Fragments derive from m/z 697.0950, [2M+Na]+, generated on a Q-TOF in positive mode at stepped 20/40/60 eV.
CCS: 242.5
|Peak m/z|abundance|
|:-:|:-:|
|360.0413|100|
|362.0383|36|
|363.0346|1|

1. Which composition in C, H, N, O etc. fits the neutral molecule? C16H13ClFNO4
